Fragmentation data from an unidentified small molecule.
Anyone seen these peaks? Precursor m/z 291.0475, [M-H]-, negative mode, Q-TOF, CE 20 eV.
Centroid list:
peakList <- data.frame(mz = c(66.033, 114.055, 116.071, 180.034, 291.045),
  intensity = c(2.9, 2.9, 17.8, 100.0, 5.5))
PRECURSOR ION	C10H15N2O4S2-
FORMULA	C10H16N2O4S2
RDBE	4
GROUPS	alcohol; methoxy; sulfonamide; pyrrolidine; thiazole
SMILES	CCc1ncc(S(=O)(=O)N2CC(O)C(OC)C2)s1
